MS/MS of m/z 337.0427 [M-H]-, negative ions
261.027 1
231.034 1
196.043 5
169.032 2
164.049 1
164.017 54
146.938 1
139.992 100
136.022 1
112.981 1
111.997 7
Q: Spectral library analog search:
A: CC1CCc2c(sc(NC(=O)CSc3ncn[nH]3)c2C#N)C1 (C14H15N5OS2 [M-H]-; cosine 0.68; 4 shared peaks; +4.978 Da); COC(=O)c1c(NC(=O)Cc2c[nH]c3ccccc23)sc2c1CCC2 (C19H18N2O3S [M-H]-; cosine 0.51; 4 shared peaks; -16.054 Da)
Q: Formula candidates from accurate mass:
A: C11H13F6O3P (-2.0 ppm), C13H14N4O3S2 (-2.2 ppm), C15H15ClN2O3S (+2.3 ppm), C13H17ClF2N2S2 (+3.0 ppm), C9H16F2O9S (+4.9 ppm); 64 CHNOPSFCl formulas within 5 ppm
Q: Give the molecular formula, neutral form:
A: C13H14N4O3S2
Q: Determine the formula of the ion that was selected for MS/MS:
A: C13H13N4O3S2-
Q: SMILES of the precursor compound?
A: COC(=O)c1c(NC(=O)CSc2ncn[nH]2)sc2c1CCC2
Q: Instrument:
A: Orbitrap ID-X
Q: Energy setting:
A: NCE 30%
